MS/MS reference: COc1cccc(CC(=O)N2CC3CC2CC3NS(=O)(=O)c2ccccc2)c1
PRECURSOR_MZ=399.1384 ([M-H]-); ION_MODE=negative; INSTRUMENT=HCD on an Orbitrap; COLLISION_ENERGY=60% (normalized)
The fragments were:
63.9618 : 12%
64.9696 : 4%
92.0499 : 8%
141.0008 : 16%
156.0116 : 14%
158.0966 : 12%
187.1231 : 2%
222.0584 : 3%
251.0849 : 100%
